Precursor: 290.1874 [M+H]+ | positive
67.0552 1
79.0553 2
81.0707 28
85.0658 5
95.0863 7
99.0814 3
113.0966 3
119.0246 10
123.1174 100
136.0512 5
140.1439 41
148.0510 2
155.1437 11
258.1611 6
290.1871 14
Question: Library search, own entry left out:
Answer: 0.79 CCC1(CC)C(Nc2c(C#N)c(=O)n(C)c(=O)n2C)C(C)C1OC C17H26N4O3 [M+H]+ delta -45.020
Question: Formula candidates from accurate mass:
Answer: C13H24FN3O3 (-0.2 ppm), C9H23N9S (+1.4 ppm), C16H23N3O2 (+3.8 ppm), C13H27N3O2S (-7.9 ppm), C11H23F4N3O (+8.3 ppm); 11 CHNOPSFCl formulas within 10 ppm
Question: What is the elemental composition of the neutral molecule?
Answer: C16H23N3O2
Question: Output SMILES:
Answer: CCC1(CC)C(NC(=O)c2c[nH]c(C#N)c2)C(C)C1OC
Question: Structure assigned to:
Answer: 5-cyano-N-(2,2-diethyl-3-methoxy-4-methylcyclobutyl)-1H-pyrrole-3-carboxamide
Question: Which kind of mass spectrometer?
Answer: Bruker timsTOF Pro 2
Question: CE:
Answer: 20 eV
Question: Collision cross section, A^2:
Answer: 177.0
